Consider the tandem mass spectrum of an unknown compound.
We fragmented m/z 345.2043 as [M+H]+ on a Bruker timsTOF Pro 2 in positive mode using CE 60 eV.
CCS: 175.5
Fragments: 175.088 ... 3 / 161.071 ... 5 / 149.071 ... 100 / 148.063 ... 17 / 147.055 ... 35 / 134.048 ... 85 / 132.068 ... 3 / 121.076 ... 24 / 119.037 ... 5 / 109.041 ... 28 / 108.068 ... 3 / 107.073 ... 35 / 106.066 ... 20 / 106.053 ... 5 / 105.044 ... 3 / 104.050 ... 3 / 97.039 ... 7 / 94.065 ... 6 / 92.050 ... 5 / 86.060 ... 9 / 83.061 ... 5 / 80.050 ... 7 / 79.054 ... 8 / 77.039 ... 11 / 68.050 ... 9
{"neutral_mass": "344.1961", "precursor_ion": "C17H25N6O2+", "fragments": "149.071 C8H9N2O+, 147.055 C8H7N2O+, 134.048 C5H4N5+", "diagnostic_ions": "77.039 = phenyl", "formula": "C17H24N6O2", "rdbe": "9", "groups": "alcohol, aniline nitrogen, urea, benzene ring, pyrrolidine", "smiles": "CC(C)N(C)c1cccc(NC(=O)N2CC(O)C(n3ccnn3)C2)c1"}
